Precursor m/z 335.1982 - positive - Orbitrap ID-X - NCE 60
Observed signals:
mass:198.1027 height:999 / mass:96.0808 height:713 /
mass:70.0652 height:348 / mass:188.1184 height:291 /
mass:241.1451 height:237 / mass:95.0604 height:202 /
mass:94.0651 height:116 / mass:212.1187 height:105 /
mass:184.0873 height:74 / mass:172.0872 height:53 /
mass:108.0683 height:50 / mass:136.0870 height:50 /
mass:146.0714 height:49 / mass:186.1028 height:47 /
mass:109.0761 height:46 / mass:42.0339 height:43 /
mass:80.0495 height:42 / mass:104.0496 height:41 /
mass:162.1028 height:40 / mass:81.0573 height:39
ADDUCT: [M+H]+
FORMULA: C19H22N6
GROUPS: tertiary amine, benzene ring, piperidine, pyrimidine
SMILES: Cc1ccnc(CN2CCC(c3nc(-c4ccccc4)n[nH]3)CC2)n1
